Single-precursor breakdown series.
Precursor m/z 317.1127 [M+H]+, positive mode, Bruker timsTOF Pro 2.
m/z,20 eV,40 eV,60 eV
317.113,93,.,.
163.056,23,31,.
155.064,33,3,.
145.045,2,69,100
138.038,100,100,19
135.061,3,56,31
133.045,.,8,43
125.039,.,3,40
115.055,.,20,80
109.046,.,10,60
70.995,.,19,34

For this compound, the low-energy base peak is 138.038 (C7H8NS+) and the high-energy base peak is 145.045 (C10H6F+).
Question: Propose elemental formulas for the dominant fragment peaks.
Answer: 163.056 C10H8FO+; 145.045 C10H6F+; 138.038 C7H8NS+; 135.061 C9H8F+; 133.045 C9H6F+; 125.039 C10H5+; 115.055 C9H7+; 109.046 C7H6F+
Question: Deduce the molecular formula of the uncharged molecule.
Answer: C17H17FN2OS
Question: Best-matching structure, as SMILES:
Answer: O=C(NCc1csc(C2CC2)n1)C1CC1c1cccc(F)c1
